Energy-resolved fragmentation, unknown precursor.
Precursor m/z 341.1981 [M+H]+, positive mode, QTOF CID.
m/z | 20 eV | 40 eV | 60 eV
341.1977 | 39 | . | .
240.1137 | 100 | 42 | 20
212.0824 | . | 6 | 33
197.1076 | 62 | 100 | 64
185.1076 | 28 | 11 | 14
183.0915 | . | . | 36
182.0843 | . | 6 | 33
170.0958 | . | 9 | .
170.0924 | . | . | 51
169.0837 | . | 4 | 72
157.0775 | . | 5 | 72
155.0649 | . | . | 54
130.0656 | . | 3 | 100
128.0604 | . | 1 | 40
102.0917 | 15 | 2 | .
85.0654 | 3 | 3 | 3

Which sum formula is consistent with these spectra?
C19H24N4O2
Q: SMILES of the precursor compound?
O=C(NCc1ccc(-n2ccc(C3CC3)n2)cc1)NC1CCCOC1
